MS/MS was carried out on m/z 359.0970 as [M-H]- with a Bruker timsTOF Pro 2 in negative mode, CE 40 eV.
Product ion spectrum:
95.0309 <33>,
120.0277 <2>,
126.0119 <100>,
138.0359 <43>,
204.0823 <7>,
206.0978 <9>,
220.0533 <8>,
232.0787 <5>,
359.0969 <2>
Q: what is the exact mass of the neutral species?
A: 360.1041
Q: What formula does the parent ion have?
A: C19H17ClFN2O2-
Q: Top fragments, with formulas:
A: 138.0359 C7H5FNO-, 126.0119 C6H5ClN-, 95.0309 C6H4F-
Q: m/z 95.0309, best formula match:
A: C6H4F-
Q: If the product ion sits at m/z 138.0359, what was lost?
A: C12H12ClNO
Q: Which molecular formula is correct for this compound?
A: C19H18ClFN2O2
Q: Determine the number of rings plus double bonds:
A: 11
Q: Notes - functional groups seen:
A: amide, benzene ring, piperidine, aryl fluoride, aryl chloride
Q: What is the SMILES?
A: O=C(Nc1ccc(Cl)cc1)C1CCN(C(=O)c2ccc(F)cc2)CC1
